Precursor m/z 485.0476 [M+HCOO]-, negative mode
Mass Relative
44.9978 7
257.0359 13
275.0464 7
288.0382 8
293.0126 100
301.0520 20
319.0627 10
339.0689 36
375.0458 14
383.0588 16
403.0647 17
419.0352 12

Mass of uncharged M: 440.0499
Which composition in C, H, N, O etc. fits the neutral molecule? C18H12ClF3N4O4
Note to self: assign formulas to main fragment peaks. 419.0352 C18H10ClF2N4O4-; 403.0647 C18H10F3N4O4-; 383.0588 C18H9F2N4O4-; 375.0458 C17H10ClF2N4O2-; 44.9978 CHO2-
Predicted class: Quinoline carboxylic acids
Which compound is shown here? Delafloxacin
Propose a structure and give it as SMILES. C1C(O)CN1c1c(F)cc2c(=O)c(C(=O)O)cn(-c3nc(N)c(F)cc3F)c2c1Cl
Instrument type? Orbitrap ID-X
Which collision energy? NCE 20%
